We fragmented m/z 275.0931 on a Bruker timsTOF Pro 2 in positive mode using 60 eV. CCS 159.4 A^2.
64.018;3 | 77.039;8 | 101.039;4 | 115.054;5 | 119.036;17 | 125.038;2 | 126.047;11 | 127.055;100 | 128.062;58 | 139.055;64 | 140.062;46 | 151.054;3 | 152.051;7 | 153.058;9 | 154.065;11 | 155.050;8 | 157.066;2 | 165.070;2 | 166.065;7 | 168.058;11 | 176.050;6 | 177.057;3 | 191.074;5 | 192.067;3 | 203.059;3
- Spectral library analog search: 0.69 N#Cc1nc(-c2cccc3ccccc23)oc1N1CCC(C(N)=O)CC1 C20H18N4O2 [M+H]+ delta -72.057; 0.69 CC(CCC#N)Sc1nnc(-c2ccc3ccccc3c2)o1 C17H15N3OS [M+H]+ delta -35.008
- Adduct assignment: [M+H-H2O]+
- Give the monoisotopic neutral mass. 292.0960
- What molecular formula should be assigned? C16H12N4O2
- Best-matching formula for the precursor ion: C16H11N4O+
- Substructure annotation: amide; nitrile; benzene ring; pyrazole
- Predicted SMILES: N#Cc1cn[nH]c1NC(=O)COc1ccc2ccccc2c1
